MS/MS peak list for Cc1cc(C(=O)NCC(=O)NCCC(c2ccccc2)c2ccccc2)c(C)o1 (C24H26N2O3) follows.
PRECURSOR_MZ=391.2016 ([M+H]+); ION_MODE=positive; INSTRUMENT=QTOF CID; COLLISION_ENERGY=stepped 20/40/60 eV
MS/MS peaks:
m/z = 81.034 | intensity = 60 | label = C5H5O+; m/z = 91.054 | intensity = 131 | label = C7H7+; m/z = 123.045 | intensity = 1000 | label = C7H7O2+; m/z = 167.086 | intensity = 103 | label = C13H11+; m/z = 180.066 | intensity = 171 | label = C9H10NO3+; m/z = 212.144 | intensity = 614 | label = C15H18N+
CCS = 201.8
